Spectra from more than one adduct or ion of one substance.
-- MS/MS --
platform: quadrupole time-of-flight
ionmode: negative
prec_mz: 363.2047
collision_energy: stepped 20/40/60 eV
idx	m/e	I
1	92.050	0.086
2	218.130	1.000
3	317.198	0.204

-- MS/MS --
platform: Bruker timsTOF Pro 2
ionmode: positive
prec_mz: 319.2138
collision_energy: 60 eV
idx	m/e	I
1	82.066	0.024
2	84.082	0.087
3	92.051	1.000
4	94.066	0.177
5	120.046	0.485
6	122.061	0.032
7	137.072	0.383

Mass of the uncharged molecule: 318.2065 from 363.2047 as [M+HCOO]-, 318.2065 from 319.2138 as [M+H]+.
Composition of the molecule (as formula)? C17H26N4O2
Annotate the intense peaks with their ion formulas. from the [M+HCOO]- precursor, 317.198 C17H25N4O2-, 218.130 C12H16N3O-, 92.050 C6H6N-
Proposed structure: Cc1cncc(C(=O)NC2CCN(C(=O)NC(C)(C)C)CC2)c1
